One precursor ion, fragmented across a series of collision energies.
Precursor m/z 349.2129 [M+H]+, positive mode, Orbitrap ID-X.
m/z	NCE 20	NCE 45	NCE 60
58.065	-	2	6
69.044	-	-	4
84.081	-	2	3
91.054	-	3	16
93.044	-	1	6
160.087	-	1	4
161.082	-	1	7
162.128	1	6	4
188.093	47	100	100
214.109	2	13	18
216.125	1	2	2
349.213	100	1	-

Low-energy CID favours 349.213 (C20H25N6+), whereas high-energy CID favours 188.093 (C9H10N5+).
Which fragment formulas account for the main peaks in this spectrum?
214.109 C11H12N5+; 188.093 C9H10N5+; 91.054 C7H7+
Deduce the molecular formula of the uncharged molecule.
C20H24N6
2D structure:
c1ccc(CCCN2CCN(c3cc(-n4cccn4)ncn3)CC2)cc1
